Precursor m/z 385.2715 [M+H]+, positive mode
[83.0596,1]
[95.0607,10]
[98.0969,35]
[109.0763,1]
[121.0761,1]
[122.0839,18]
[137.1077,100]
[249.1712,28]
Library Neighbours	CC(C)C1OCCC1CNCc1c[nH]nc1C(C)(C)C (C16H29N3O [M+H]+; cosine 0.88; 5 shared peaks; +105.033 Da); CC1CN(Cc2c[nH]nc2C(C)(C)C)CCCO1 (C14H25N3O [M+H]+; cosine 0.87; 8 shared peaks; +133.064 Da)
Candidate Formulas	C13H34ClFN10 (+0.5 ppm), C21H32N6O (+1.2 ppm), C14H37N6O4P (+7.4 ppm), C13H33FN8O4 (+8.7 ppm); 29 CHNOPSFCl formulas within 10 ppm
Formula	C21H32N6O
Precursor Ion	C21H33N6O+
Fragments	249.1712 C13H21N4O+; 137.1077 C8H13N2+; 122.0839 C7H10N2+; 98.0969 C6H12N+; 95.0607 C5H7N2+
Smiles	CC(=O)N(Cc1cncnc1)C1CCCN(Cc2c[nH]nc2C(C)(C)C)CC1
Instrument	Bruker timsTOF Pro 2
Collision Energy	40 eV
Ccs	199.3
